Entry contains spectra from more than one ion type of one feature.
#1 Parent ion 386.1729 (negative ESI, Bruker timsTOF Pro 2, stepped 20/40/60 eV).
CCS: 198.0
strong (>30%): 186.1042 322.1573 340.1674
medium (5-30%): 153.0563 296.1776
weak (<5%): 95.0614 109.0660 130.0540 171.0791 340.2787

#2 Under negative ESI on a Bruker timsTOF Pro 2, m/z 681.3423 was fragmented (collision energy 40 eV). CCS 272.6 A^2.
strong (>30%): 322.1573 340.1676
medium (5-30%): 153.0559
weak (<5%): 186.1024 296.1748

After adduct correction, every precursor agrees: 341.1747 from 386.1729 as [M+HCOO]-; 341.1748 from 681.3423 as [2M-H]-.
{"formula": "C19H23N3O3", "fragments": "from the [2M-H]- precursor, 340.1676 C19H22N3O3-, 322.1573 C19H20N3O2-, 153.0559 C8H9O3-", "smiles": "Cc1cc(C)n(-c2cccc(NC(=O)C3CCC(C(=O)O)CC3)c2)n1"}
